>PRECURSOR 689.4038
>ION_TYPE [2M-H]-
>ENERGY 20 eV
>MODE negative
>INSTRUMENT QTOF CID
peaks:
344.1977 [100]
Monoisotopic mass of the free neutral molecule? 345.2052. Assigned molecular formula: C19H27N3O3. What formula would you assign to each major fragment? 344.1977 C19H26N3O3-.
